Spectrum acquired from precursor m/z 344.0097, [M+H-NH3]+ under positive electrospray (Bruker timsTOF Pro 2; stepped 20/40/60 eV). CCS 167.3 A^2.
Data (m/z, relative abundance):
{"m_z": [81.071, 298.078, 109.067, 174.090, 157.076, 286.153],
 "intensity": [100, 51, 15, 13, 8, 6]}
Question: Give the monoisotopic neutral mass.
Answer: 360.0285
Question: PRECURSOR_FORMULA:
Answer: C14H13BrF2NO2+
Question: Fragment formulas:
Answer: 81.071 C6H9+
Question: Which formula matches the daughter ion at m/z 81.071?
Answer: C6H9+
Question: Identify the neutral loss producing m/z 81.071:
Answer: C8H4BrF2NO2
Question: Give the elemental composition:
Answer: C14H15BrF2N2O2
Question: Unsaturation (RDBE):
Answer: 7
Question: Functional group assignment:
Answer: amide, benzene ring, aryl fluoride, aryl bromide
Question: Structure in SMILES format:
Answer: NC(=O)C1CCCCC1NC(=O)c1cc(F)c(F)cc1Br
Question: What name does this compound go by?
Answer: 2-bromo-N-(2-carbamoylcyclohexyl)-4,5-difluorobenzamide
